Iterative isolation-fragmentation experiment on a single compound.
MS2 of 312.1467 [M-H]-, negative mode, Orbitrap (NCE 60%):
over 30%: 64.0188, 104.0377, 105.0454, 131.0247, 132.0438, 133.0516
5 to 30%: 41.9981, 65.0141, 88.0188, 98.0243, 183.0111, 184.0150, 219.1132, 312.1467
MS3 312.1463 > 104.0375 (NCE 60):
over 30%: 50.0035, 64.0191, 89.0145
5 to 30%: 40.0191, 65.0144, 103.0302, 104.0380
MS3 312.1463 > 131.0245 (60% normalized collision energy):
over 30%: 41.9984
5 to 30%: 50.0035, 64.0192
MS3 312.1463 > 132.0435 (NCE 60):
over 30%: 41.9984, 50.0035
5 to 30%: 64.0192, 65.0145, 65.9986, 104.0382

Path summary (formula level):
C16H18N5O2- -(C10H14N3O2)-> C6H4N2-
C16H18N5O2- -(C10H14NO2)-> C6H4N4-
Formula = C16H19N5O2
Smiles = O=C(Nc1ccc2n[nH]nc2c1)C1CC(=O)N(C2CCCC2)C1
